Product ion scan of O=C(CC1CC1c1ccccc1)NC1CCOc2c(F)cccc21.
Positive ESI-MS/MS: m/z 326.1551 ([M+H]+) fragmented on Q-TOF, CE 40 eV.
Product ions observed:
91.0546 30 C7H7+
103.0549 38
117.0705 31
123.0608 62 C8H8F+
131.0862 12
134.0973 17
151.0559 100 C9H8FO+
176.1077 8
